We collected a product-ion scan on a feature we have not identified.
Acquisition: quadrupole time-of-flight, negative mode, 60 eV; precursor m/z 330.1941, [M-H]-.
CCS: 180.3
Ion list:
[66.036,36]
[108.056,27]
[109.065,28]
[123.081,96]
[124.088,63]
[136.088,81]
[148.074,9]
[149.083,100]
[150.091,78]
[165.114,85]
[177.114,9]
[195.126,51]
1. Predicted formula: C17H25N5O2
2. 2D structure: CC(C)c1n[nH]c(C2CN(C(=O)CC(C)n3cccc3)CCO2)n1
3. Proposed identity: 1-{2-[3-(propan-2-yl)-1H-1,2,4-triazol-5-yl]morpholin-4-yl}-3-(1H-pyrrol-1-yl)butan-1-one
